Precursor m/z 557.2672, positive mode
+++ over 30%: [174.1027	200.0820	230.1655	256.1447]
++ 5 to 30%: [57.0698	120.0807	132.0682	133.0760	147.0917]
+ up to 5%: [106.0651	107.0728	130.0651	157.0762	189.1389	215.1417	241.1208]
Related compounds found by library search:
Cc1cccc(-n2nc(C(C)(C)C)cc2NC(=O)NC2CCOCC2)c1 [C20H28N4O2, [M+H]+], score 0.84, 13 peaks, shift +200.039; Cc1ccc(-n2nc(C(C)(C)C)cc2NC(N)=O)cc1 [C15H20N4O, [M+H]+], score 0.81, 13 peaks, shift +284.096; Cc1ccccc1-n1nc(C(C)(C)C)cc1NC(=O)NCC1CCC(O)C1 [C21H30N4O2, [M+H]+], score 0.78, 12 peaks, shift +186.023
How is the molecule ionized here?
[M+H]+
Possible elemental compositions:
C25H47Cl2N2O5P (-0.1 ppm), C31H33FN6O3 (+0.2 ppm), C22H44N4O8S2 (-0.2 ppm), C25H39Cl2FN8O (-1.6 ppm), C25H43ClF6O2S (+4.1 ppm); 200 CHNOPSFCl formulas within 5 ppm
Predicted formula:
C31H33FN6O3
Label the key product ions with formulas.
256.1447 C15H18N3O+, 200.0820 C11H10N3O+, 174.1027 C10H12N3+
Which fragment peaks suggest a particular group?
57.0698 = butyl cation
Superclass/class:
Organoheterocyclic compounds > Azoles > Pyrazoles
Which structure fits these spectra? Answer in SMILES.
Cc1ccc(-n2nc(C(C)(C)C)cc2NC(=O)NCc2cc(F)ccc2Oc2ccc3c(cnn3CCO)c2)cc1
Compound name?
Pexmetinib
Instrument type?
Orbitrap ID-X
Collision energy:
NCE 60%
